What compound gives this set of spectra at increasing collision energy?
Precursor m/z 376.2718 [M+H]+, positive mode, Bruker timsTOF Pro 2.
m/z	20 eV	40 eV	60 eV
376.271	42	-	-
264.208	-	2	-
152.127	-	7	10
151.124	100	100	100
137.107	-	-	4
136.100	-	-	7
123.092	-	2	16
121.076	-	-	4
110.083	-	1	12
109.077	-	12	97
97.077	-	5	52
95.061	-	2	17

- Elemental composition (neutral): C20H33N5O2
- Which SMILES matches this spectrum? CC(C)c1noc(C(NCc2cn(C)nc2C(C)(C)C)C2CCOCC2)n1
